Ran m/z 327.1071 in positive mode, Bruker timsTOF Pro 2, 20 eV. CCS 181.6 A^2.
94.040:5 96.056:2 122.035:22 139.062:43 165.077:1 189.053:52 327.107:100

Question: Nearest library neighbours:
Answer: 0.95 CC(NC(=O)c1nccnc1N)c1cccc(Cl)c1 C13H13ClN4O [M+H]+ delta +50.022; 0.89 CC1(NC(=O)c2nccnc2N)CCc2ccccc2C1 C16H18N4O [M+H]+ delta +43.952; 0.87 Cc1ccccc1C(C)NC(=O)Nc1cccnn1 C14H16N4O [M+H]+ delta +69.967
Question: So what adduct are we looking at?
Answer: [M+H]+
Question: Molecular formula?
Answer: C14H13F3N4O2
Question: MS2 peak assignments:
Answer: 189.053 C9H8F3O+; 139.062 C5H7N4O+; 122.035 C5H4N3O+
Question: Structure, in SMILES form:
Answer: N(C(=O)c1nccnc1N)C(C)c1ccc(OC(F)(F)F)cc1
